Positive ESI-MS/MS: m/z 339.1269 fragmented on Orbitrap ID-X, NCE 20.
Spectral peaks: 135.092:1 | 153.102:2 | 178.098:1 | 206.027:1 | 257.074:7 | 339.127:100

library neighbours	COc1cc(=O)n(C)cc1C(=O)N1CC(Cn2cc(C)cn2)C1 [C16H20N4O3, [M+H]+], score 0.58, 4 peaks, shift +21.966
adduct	[M+H]+
formula	C18H18N4OS
fragments	257.074 C14H13N2OS+
smiles	c1(C(=O)N2CC(Cn3cc(C)cn3)C2)csc(-c2ccccc2)n1
